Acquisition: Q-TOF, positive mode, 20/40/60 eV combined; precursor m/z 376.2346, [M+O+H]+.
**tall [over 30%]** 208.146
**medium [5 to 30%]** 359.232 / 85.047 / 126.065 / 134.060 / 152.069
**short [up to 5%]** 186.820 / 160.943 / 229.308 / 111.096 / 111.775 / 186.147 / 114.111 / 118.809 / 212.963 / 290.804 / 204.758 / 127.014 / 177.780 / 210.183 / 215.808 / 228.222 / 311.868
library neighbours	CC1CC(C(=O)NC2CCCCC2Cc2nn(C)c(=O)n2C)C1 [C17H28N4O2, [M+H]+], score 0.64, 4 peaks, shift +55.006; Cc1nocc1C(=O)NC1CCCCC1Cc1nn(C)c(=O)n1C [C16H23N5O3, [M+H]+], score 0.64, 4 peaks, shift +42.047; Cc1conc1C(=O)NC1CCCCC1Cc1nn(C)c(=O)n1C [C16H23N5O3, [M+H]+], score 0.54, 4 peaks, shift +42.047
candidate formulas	C19H29N5O2 (+0.8 ppm), C14H32F3N5S (-1.8 ppm), C16H33N5O2S (-8.6 ppm); 19 CHNOPSFCl formulas within 10 ppm
formula	C19H29N5O2
precursor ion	C19H30N5O3+
fragments	359.232 C19H29N5O2+; 208.146 C11H18N3O+; 134.060 C8H8NO+; 126.065 C5H8N3O+
smiles	Cc1cc(C(=O)NC2CCCCC2Cc2nn(C)c(=O)n2C)c(C)n1C
